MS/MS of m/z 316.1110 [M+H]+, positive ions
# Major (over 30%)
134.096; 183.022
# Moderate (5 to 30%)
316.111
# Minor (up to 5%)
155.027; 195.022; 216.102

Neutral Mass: 315.1041
Formula: C16H17N3O2S
Smiles: Cc1cc(C)cc(N2CC(C(=O)Nc3nccs3)CC2=O)c1
Instrument: Orbitrap ID-X
Collision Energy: NCE 15
